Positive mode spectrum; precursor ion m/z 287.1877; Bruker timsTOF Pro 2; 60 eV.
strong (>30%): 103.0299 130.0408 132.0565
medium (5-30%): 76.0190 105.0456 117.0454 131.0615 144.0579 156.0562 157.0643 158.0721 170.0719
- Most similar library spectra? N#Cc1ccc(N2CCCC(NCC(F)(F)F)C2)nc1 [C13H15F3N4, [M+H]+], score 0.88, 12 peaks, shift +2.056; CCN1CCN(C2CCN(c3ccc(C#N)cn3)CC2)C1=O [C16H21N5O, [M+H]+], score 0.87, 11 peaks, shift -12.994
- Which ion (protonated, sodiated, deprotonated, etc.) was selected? [M+H]+
- Deduce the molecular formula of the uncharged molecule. C16H22N4O
- Which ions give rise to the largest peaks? 144.0579 C8H6N3+; 132.0565 C7H6N3+; 130.0408 C7H4N3+; 105.0456 C6H5N2+; 103.0299 C6H3N2+
- Proposed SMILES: C1COC(C)CN1C1CCN(c2ccc(C#N)nc2)CC1
- Name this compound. 5-[4-(2-methylmorpholin-4-yl)piperidin-1-yl]pyridine-2-carbonitrile
